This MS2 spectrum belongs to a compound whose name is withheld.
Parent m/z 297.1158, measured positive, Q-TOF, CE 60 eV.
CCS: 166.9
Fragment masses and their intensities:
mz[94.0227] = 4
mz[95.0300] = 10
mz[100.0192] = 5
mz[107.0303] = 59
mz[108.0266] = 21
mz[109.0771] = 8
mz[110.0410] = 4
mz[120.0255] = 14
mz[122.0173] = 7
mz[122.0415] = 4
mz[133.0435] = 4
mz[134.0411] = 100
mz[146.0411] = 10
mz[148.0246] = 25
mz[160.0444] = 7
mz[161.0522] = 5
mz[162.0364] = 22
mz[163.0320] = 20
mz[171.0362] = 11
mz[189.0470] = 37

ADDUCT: [M+H]+
FORMULA: C16H13FN4O
SMILES: Cc1ncccc1NC(=O)c1cc(F)ccc1-n1cccn1
